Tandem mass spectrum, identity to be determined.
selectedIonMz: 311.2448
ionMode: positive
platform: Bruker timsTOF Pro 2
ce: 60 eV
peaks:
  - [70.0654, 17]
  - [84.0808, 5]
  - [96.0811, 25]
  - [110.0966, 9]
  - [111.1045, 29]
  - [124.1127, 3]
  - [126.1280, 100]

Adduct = [M+H]+
Precursor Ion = C16H31N4O2+
Diagnostic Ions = 70.0654 = pyrrolinium (proline/pyrrolidine immonium)
Formula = C16H30N4O2
Rdbe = 4
Groups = amide, tertiary amine, urea, piperazine, pyrrolidine
Smiles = CCNC(=O)N1CCN(C(=O)C(C(C)C)N2CCCC2)CC1
